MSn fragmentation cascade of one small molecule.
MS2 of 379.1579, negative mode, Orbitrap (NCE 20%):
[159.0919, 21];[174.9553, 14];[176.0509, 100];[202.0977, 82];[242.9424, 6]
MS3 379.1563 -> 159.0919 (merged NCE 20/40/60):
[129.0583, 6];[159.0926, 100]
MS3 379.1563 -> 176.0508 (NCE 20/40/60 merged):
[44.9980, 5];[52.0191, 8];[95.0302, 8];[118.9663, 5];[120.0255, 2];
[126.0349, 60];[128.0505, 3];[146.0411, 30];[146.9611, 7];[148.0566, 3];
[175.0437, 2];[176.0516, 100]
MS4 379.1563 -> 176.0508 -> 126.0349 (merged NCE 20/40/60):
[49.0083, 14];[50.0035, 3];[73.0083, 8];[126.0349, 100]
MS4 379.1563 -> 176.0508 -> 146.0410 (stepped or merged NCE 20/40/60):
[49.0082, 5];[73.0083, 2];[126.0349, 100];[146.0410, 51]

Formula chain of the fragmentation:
C21H20FN4O2- -(C11H9FN2O2)-> C10H11N2-
Q: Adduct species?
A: [M-H]-
Q: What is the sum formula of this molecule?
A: C21H21FN4O2
Q: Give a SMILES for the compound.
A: O=C1CC(NC(=O)NCCc2c[nH]c3ccccc23)CN1c1ccc(F)cc1
